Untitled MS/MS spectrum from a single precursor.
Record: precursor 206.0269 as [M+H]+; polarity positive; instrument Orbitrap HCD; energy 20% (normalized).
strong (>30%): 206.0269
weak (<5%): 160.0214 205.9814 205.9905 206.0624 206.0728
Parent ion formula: C10H8NO2S+. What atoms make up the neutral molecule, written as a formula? C10H7NO2S. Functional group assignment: carboxylic acid, benzene ring, thiazole. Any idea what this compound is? 4-PHENYLTHIAZOLE-2-CARBOXYLIC ACID. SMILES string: O=C(O)c1nc(-c2ccccc2)cs1.
